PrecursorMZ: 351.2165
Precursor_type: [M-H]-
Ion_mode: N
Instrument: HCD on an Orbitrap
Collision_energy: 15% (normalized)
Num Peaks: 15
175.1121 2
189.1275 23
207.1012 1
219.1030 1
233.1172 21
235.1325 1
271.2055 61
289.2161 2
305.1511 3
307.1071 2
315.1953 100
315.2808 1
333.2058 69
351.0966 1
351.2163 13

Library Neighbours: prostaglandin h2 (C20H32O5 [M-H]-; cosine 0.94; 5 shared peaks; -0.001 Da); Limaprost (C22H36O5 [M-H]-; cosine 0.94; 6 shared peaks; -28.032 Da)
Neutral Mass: 352.2250
Candidate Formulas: C21H33FOS (+0.5 ppm), C13H29FN6O4 (+1.0 ppm), C20H32O5 (-3.4 ppm), C18H31F3O3 (+3.5 ppm), C24H32S (+3.7 ppm); 12 CHNOPSFCl formulas within 5 ppm
Formula: C20H32O5
Fragments: 333.2058 C20H29O4-, 315.1953 C20H27O3-, 271.2055 C19H27O-
Name: Prostaglandin E2
Smiles: CCCCCC(O)C=CC1C(O)CC(=O)C1CC=CCCCC(=O)O
Reported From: Larix sibirica, Populus candicans, Populus balsamifera, among others
